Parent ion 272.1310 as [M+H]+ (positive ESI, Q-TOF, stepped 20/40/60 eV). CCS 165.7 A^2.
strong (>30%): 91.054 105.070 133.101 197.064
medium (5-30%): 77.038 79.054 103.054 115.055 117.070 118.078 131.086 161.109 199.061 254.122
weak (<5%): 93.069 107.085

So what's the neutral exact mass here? 271.1242
Which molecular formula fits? C13H21NO3S
Write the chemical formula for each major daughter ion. 254.122 C13H20NO2S+, 197.064 C10H13O2S+, 133.101 C10H13+, 131.086 C10H11+, 118.078 C9H10+, 117.070 C9H9+, 115.055 C9H7+, 77.038 C6H5+
Precursor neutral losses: H2O (water) to 254.122
SMILES: CC(O)CNS(=O)(=O)c1ccc(C(C)(C)C)cc1
